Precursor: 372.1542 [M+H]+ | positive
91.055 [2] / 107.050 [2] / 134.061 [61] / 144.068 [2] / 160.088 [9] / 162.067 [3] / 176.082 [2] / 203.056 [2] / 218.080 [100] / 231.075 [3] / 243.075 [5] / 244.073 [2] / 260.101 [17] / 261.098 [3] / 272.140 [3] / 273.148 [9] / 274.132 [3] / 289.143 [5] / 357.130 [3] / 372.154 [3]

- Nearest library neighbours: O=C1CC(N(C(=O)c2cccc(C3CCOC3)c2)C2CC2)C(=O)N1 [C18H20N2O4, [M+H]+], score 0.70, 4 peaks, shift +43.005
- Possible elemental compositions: C19H24ClF2NO2 (+1.5 ppm), C9H22ClF4N7O2 (+2.6 ppm), C17H20F3N3O3 (+3.4 ppm), C18H27FNO2PS (-4.0 ppm), C19H27ClFNOS (-4.5 ppm); 81 CHNOPSFCl formulas within 10 ppm
- What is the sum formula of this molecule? C17H20F3N3O3
- Annotated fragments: 260.101 C11H13F3N3O+, 218.080 C10H11F3NO+
- 2D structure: Cc1ccc(NCc2noc(C3CCOCC3)n2)c(OCC(F)(F)F)c1
- Instrument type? Bruker timsTOF Pro 2
- Which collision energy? stepped 20/40/60 eV
- Collision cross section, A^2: 189.9
